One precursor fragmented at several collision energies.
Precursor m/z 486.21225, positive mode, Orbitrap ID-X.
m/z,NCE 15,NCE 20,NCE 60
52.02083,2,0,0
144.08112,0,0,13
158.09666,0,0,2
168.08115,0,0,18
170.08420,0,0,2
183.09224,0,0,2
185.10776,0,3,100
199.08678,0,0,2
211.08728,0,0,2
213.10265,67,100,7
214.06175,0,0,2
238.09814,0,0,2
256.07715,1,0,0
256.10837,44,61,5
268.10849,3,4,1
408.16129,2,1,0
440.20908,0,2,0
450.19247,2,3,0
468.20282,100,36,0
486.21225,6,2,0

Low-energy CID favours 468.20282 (C27H26N5O3+), whereas high-energy CID favours 185.10776 (C12H13N2+).
1. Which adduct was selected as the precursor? [M+H-H2O]+
2. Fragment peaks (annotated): 468.20282 C27H26N5O3+, 256.10837 C14H14N3O2+, 213.10265 C13H13N2O+, 185.10776 C12H13N2+, 168.08115 C12H10N+, 144.08112 C10H10N+
3. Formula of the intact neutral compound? C27H29N5O5
4. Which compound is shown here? Scequinadoline I
5. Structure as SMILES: CC(C)C1(O)NC(=O)C(CC2(O)c3ccccc3N3C(=O)C(C)(C)NC32)n2c1nc1ccccc1c2=O
6. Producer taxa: Pseudallescheria boydii
